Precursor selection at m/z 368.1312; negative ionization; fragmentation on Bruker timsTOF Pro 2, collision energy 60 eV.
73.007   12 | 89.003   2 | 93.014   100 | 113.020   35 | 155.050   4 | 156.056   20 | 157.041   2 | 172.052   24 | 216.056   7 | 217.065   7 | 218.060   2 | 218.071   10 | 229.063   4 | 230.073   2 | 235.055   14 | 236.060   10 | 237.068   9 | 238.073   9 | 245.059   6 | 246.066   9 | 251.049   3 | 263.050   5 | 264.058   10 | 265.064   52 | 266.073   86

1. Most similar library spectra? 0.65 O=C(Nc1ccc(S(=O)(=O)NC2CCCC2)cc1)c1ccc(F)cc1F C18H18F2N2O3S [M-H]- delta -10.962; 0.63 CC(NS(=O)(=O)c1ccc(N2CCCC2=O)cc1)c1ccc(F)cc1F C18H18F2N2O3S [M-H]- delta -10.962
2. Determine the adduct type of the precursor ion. [M-H]-
3. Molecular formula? C19H17F2N5O
4. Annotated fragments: 156.056 C9H6N3-, 113.020 C6H3F2-, 93.014 C6H2F-
5. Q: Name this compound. 2,5-difluoro-N-(2-methyl-6-{1-[(1R,2R)-2-methylcyclopropyl]-1H-1,2,3,4-tetrazol-5-yl}phenyl)benzamide
6. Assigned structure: Cc1cccc(-c2nnnn2C2CC2C)c1NC(=O)c1cc(F)ccc1F
